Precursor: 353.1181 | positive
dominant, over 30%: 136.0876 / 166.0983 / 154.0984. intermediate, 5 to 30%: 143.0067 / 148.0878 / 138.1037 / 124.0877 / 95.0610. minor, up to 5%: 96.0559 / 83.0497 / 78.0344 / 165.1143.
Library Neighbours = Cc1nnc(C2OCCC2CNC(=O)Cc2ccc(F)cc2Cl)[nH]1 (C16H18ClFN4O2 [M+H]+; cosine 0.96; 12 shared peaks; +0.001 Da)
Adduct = [M+H]+
Formula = C16H18ClFN4O2
Fragments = 143.0067 C7H5ClF+, 96.0559 C4H6N3+, 83.0497 C5H7O+, 78.0344 C5H4N+
Smiles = c1ccc(F)c(CC(=O)NCC2CCOC2c2nnc(C)[nH]2)c1Cl
Name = 2-(2-chloro-6-fluorophenyl)-N-{[(2S,3S)-2-(5-methyl-4H-1,2,4-triazol-3-yl)oxolan-3-yl]methyl}acetamide
Instrument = Bruker timsTOF Pro 2
Collision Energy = 40 eV
Ccs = 178.3
